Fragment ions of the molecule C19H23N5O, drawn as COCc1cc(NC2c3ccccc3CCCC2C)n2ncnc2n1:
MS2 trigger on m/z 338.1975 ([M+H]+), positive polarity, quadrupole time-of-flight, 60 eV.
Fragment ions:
91.055(18) <C7H7+>
95.036(25)
115.055(34) <C9H7+>
117.070(100) <C9H9+>
121.051(4) <C5H5N4+>
129.070(3) <C10H9+>
130.078(2) <C10H10+>
131.086(3) <C10H11+>
148.062(8) <C6H6N5+>
149.070(7)
Ion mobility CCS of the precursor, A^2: 183.7
